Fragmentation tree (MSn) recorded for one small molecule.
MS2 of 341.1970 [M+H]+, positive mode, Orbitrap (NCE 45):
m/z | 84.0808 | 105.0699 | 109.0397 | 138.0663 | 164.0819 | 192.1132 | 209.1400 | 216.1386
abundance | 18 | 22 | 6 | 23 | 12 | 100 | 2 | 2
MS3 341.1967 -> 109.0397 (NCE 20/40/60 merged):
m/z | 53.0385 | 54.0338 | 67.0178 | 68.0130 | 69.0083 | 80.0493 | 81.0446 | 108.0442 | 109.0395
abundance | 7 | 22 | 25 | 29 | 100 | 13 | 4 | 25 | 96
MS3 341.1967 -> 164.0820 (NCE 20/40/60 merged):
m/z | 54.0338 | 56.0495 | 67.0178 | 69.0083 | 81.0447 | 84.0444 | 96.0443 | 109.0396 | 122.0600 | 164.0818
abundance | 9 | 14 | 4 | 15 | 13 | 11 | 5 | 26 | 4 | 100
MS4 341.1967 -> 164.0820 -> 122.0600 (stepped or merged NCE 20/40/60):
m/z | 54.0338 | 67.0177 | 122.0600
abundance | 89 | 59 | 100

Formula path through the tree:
C19H25N4O2+ -(C14H20N2O)-> C5H5N2O+
C19H25N4O2+ -(C11H15NO)-> C8H10N3O+ -(CH2N2)-> C7H8NO+
1. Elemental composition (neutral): C19H24N4O2
2. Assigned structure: Cc1ccc(CC(=O)NC2CCCN(c3nc(C)cc(=O)[nH]3)C2)cc1
